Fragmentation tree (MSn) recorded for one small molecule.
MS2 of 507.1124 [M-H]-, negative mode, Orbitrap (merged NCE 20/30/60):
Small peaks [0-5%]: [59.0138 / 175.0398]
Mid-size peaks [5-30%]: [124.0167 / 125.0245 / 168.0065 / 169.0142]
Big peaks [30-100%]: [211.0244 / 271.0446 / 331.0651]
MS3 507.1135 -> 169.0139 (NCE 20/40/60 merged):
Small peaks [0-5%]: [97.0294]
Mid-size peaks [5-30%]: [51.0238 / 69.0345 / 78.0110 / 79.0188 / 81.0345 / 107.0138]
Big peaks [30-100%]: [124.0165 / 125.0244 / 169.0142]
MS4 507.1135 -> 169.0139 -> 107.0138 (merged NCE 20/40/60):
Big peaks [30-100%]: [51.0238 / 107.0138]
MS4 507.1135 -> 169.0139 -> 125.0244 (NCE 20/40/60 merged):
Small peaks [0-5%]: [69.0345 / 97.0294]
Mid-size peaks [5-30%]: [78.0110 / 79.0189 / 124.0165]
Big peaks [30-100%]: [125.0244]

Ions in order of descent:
C23H23O13- -(C16H18O8)-> C7H5O5- -(CH2O3)-> C6H3O2-
C23H23O13- -(C16H18O8)-> C7H5O5- -(CO2)-> C6H5O3-
Q: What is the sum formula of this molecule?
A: C23H24O13
Q: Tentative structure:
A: O=C(OCC1OC(OC2CCC(=O)c3c(O)ccc(O)c32)C(O)C(O)C1O)c1cc(O)c(O)c(O)c1
